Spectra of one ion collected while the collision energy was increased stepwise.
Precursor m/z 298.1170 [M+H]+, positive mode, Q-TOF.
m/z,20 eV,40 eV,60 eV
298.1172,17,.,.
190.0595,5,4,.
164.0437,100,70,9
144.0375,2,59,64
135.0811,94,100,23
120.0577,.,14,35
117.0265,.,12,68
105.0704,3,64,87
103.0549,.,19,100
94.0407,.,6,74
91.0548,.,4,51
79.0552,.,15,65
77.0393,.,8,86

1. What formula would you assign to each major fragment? 164.0437 C5H5F3N3+, 135.0811 C9H11O+, 105.0704 C8H9+, 91.0548 C7H7+
2. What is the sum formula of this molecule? C14H14F3N3O
3. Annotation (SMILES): COc1cccc(C(C)Nc2nccc(C(F)(F)F)n2)c1
